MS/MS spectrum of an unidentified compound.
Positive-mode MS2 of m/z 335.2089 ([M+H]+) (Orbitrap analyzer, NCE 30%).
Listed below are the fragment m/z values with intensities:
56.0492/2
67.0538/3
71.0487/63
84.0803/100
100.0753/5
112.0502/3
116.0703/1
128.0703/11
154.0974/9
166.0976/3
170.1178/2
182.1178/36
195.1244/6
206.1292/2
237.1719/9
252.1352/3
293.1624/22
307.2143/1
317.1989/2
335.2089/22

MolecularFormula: C17H26N4O3
Which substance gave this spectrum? N-[1-(OXOLANE-2-CARBONYL)PIPERIDIN-4-YL]-3-PROPOXYPYRAZIN-2-AMINE
Molecular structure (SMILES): CCCOc1nccnc1NC1CCN(C(=O)C2CCCO2)CC1
